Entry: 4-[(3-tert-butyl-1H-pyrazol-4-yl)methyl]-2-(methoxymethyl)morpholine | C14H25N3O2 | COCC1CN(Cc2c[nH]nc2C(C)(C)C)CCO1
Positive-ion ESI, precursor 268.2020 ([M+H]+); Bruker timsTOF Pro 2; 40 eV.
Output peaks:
137.108:100% "C8H13N2+"
122.084:44% "C7H10N2+"
95.061:42%
132.103:15% "C6H14NO2+"
83.061:8% "C4H7N2+"
100.075:8% "C5H10NO+"
74.060:5% "C3H8NO+"
109.077:5% "C6H9N2+"
103.052:2%
